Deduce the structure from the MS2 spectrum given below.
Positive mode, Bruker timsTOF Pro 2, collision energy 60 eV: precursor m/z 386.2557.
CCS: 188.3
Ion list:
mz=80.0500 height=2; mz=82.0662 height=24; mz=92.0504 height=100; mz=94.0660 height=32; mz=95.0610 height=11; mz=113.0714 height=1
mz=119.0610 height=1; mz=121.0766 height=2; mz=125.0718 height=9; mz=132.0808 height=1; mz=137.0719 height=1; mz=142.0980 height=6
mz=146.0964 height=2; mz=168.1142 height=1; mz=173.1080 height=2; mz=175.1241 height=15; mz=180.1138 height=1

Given [M+H]+, one obtains M = 386.2557 - 1.0073 = 385.2484 Da.
We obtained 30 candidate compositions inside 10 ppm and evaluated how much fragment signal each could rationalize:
C18H32FN5O3 -1.3 ppm, 100%
C21H31N5O2 +1.7 ppm, 100%
C19H36N3O3P -2.6 ppm, 99%
Fragment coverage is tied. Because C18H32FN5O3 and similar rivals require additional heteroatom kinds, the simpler C21H31N5O2 is chosen (+1.7 ppm; RDBE 9).
Candidate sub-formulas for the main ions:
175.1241 C11H15N2+, loss of C10H17N3O2
95.0610 C5H7N2+, loss of C16H25N3O2
94.0660 C6H8N+, loss of C15H24N4O2
92.0504 C6H6N+, loss of C15H26N4O2
82.0662 C5H8N+, loss of C16H24N4O2
Note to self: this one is C(C)(C)C(=O)N1CCC2C(C1)NC(=O)N2C1CCN(Cc2cccnc2)CC1, C21H31N5O2.
